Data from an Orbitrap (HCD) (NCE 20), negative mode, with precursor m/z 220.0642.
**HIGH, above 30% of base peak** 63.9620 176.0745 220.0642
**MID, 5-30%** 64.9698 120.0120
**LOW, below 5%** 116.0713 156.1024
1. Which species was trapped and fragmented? [M-H]-
2. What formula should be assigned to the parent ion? C8H14NO4S-
3. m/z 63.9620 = O2S-
4. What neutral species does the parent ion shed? CO2 (carbon dioxide) to 176.0745
5. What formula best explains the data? C8H15NO4S
6. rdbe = 2
7. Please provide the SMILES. CC(C)C(C(=O)O)N1CCCS1(=O)=O
